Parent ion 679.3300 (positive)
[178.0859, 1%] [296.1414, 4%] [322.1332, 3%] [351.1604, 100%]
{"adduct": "[2M+Na]+", "neutral_mass": "328.1699", "formula": "C18H21FN4O", "smiles": "O=C(Cc1ccn(-c2ccc(F)cc2)n1)N1CCC2(CC1)CNC2", "name": "1-{2,7-diazaspiro[3.5]nonan-7-yl}-2-[1-(4-fluorophenyl)-1H-pyrazol-3-yl]ethan-1-one", "instrument": "Bruker timsTOF Pro 2", "collision_energy": "60 eV", "ccs": "257.3"}
